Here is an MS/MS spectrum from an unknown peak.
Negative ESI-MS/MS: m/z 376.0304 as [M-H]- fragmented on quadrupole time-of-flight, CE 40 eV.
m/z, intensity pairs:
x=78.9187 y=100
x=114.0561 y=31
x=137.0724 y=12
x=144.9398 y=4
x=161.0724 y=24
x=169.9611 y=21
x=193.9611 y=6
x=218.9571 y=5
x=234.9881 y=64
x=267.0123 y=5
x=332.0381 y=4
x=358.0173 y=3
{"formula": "C16H16BrN3O3", "smiles": "Cc1c(C(=O)N2CCCC2C(=O)O)cnn1-c1ccc(Br)cc1"}
